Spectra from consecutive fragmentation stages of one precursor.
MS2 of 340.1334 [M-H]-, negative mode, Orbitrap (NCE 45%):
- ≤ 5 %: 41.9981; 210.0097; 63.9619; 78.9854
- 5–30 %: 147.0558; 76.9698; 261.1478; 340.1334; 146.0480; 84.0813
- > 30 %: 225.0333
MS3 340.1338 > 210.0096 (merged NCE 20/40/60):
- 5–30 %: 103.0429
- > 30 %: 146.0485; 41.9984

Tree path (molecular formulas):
C15H22N3O4S- -(C7H16NO)-> C8H6N2O3S-
{"formula": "C15H23N3O4S", "smiles": "C1CCOC(C)CN1C(=O)NCc1cccc(NS(C)(=O)=O)c1"}
